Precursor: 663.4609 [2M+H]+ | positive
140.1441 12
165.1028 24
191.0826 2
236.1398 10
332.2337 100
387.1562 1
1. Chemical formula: C19H29N3O2
2. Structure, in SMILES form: CCNC(=O)c1cccc(NC(=O)CN(C)C2CCC(C)CC2)c1
3. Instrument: Bruker timsTOF Pro 2
4. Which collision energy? stepped 20/40/60 eV
5. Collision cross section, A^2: 268.6
